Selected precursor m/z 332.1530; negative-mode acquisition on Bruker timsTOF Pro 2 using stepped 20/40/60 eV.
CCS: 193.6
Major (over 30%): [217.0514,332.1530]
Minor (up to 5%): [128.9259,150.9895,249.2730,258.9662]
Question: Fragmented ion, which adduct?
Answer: [M-H]-
Question: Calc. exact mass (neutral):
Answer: 333.1601
Question: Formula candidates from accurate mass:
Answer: C8H22ClF2N9O (-0.3 ppm), C16H20FN5O2 (+0.5 ppm), C11H23N7O3S (+5.9 ppm), C16H29ClNO2P (-6.5 ppm); 34 CHNOPSFCl formulas within 10 ppm
Question: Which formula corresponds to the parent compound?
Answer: C16H20FN5O2
Question: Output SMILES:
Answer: CC1(C)CN(C(=O)NCc2nc(-c3ccc(F)cc3)n[nH]2)CCO1
Question: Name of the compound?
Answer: N-{[3-(4-fluorophenyl)-1H-1,2,4-triazol-5-yl]methyl}-2,2-dimethylmorpholine-4-carboxamide
